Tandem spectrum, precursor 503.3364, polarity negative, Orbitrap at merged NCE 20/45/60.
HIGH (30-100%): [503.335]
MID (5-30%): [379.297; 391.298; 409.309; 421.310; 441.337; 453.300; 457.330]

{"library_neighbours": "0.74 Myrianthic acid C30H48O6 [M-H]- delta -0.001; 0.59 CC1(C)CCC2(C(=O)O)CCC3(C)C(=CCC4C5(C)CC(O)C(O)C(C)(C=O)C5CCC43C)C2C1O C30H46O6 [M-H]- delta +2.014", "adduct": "[M-H]-", "neutral_mass": "504.3451", "formula": "C30H48O6", "fragments": "453.300 C29H41O4-; 409.309 C28H41O2-; 379.297 C27H39O-", "rdbe": "7", "np_class": "Terpenoids > Triterpenoids > Oleanane triterpenoids", "smiles": "CC1(C)CCC2(C(=O)O)CCC3(C)C(=CCC4C5(C)CC(O)C(O)C(C)(CO)C5CCC43C)C2C1O", "name": "arjungenin", "reported_from": "Vochysia divergens, Terminalia engleri, Terminalia chebula, among others"}
